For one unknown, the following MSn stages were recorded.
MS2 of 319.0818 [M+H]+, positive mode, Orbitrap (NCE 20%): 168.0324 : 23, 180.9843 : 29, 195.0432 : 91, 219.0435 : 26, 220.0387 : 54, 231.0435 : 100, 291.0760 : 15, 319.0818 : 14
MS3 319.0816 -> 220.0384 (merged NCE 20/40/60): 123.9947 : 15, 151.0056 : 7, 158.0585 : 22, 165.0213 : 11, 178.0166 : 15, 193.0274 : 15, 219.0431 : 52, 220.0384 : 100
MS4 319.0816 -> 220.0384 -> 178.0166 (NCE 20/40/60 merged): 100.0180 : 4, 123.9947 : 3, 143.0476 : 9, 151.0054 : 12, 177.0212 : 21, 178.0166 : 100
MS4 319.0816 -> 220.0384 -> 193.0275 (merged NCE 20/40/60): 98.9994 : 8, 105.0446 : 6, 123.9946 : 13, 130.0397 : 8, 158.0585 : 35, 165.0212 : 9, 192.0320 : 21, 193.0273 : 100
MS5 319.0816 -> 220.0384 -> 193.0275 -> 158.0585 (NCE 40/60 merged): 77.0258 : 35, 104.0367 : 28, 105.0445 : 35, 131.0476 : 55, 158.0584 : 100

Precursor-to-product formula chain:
C12H12ClN8O+ -(C3H5N3O)-> C9H7ClN5+ -(CH2N2)-> C8H5ClN3+
C12H12ClN8O+ -(C3H5N3O)-> C9H7ClN5+ -(CHN)-> C8H6ClN4+ -(Cl)-> C8H6N4+
FORMULA	C12H11ClN8O
SMILES	O=C(CCn1cnnn1)Nc1cc(Cl)ccc1-n1cncn1
